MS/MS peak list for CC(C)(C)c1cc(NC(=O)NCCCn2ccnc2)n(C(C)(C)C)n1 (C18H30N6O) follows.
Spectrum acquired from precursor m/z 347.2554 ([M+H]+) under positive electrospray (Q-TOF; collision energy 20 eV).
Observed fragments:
152.0819 4 C7H10N3O+
196.1821 3 C11H22N3+
223.1560 85 C11H19N4O+
279.2182 18 C15H27N4O+
291.1935 100 C14H23N6O+
347.2564 54 C18H31N6O+
